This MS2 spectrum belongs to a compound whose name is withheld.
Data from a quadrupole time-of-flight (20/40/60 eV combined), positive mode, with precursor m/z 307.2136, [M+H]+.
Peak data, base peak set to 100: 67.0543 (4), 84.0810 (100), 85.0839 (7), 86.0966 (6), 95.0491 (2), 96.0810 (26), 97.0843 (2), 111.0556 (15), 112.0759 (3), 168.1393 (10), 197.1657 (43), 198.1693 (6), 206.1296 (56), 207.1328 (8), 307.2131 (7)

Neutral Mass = 306.2056
Fragments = 206.1296 C11H16N3O+; 197.1657 C11H21N2O+; 111.0556 C5H7N2O+; 96.0810 C6H10N+; 84.0810 C5H10N+
Formula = C16H26N4O2
Rdbe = 6
Groups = amide, secondary amine
Smiles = CC(C)CNC(=O)C1(NCc2nnc(C3CC3)o2)CCCC1
